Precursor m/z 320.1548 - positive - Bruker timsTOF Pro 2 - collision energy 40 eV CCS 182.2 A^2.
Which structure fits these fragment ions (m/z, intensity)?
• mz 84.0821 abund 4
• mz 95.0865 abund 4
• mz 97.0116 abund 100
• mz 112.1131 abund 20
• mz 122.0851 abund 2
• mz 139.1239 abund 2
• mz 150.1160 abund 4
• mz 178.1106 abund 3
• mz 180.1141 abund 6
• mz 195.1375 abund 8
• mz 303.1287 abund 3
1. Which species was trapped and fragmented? [M+H]+
2. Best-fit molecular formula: C15H21N5OS
3. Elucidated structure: CC(N)C1CCCCN1C(=O)c1cn(Cc2cccs2)nn1
